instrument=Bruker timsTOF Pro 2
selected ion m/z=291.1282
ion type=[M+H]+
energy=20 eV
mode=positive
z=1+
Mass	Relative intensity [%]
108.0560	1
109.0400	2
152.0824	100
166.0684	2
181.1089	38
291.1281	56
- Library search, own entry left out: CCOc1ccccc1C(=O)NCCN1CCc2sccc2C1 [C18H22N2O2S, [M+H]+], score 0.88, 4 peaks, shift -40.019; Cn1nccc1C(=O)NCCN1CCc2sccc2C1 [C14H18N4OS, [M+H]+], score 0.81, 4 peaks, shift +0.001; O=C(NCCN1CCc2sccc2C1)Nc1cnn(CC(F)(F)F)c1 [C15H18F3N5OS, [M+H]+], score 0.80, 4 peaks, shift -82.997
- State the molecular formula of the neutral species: C14H18N4OS
- Interpreted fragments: 181.1089 C8H13N4O+; 152.0824 C7H10N3O+
- functional_groups: amide, tertiary amine, thiophene, pyrazole
- Which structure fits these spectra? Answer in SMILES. n1[nH]c(C(=O)NCCN2CCc3sccc3C2)cc1C
